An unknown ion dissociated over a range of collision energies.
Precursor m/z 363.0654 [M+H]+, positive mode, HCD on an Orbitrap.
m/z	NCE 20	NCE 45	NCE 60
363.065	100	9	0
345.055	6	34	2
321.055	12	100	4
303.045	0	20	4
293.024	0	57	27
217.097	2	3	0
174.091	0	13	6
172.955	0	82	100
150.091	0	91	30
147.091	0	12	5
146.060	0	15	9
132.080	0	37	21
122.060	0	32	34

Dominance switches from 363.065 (C18H17Cl2N2O2+) to 172.955 (C7H3Cl2O+) across the collision energy range.
1. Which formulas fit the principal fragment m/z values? 345.055 C18H15Cl2N2O+, 321.055 C16H15Cl2N2O+, 303.045 C16H13Cl2N2+, 293.024 C14H11Cl2N2O+, 174.091 C11H12NO+, 172.955 C7H3Cl2O+, 147.091 C9H11N2+, 146.060 C9H8NO+
2. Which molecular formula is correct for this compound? C18H16Cl2N2O2
3. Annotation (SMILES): CC(=O)N1CCCc2ccc(NC(=O)c3ccc(Cl)cc3Cl)cc21
